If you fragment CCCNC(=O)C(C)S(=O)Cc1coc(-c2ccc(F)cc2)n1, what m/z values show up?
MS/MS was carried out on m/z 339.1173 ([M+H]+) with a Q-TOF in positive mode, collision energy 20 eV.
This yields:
121.0454=15
123.0246=8
146.0643=21 C6H12NOS+
148.0562=21 C9H7FN+
176.0511=100 C10H7FNO+
180.0283=3 C9H7FNS+
194.0623=6
208.0234=13 C10H7FNOS+
226.0342=36 C10H9FNO2S+
321.1083=10 C16H18FN2O2S+
Ion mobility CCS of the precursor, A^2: 175.7
